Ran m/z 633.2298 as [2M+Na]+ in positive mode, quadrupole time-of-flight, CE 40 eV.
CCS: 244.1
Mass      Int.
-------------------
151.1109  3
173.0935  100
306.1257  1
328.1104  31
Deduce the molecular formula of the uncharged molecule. C15H19N3O2S
What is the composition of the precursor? C30H38N6NaO4S2+
Double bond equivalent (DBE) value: 8
Predicted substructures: methoxy; benzene ring
Predicted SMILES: COc1ccc(S(=O)Cc2nnc(C3CCC3)n2C)cc1
